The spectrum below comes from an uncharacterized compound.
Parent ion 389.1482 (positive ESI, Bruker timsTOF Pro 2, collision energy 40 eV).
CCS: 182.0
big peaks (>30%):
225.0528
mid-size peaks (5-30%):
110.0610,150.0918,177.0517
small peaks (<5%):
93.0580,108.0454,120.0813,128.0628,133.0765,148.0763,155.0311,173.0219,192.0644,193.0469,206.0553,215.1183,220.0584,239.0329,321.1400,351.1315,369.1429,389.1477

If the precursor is [M+H]+, then M = 389.1482 - 1.0073 = 388.1409 Da.
Taking C21H19F3N2O2 from the 125 candidates at 10 ppm (+2.7 ppm error, RDBE 12).
Can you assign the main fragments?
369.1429 C21H19F2N2O2+, loss of hydrogen fluoride (FH)
225.0528 C12H8F3O+, loss of C9H12N2O
150.0918 C9H12NO+, loss of C12H8F3NO
Fragment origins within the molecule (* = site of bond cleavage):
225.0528 *Cc1ccc(-c2ccc(C(F)(F)F)cc2)o1
150.0918 *C1CCOC1c1cccnc1
The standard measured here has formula C21H19F3N2O2 and structure FC(F)(F)c1ccc(-c2ccc(CNC3CCOC3c3cccnc3)o2)cc1.
